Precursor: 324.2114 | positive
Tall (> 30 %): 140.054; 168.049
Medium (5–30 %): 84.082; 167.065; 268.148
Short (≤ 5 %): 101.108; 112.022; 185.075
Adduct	[M+H]+
Candidate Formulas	C15H34NO2PS (-2.1 ppm), C17H29N3OS (+3.1 ppm), C18H30NO2P (+8.4 ppm), C17H26FN3O2 (+10.0 ppm); 18 CHNOPSFCl formulas within 10 ppm
Formula	C17H29N3OS
Precursor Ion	C17H30N3OS+
Neutral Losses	C4H8 (butene) to 268.148
Smiles	Cc1nc(CCCC(=O)NC2CCN(C(C)(C)C)CC2)cs1
Instrument	Bruker timsTOF Pro 2
Collision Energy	40 eV
